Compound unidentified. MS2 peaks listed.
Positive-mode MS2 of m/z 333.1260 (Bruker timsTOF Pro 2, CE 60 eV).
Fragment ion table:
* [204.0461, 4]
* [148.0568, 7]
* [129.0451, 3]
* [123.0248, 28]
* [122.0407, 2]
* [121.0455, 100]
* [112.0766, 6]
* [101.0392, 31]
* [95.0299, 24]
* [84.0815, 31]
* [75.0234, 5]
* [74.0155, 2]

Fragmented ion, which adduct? [M+H]+. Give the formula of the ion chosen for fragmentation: C17H18FN2O4+. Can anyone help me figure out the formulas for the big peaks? 148.0568 C9H7FN+, 95.0299 C6H4F+, 84.0815 C5H10N+. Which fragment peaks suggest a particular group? 84.0815 = tetrahydropyridinium (piperidine type). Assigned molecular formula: C17H17FN2O4. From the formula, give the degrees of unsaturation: 10. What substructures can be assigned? carboxylic acid; amide; benzene ring; piperidine; aryl fluoride. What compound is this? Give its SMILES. O=C(O)C1CCCN(C(=O)Cc2coc(-c3ccc(F)cc3)n2)C1.
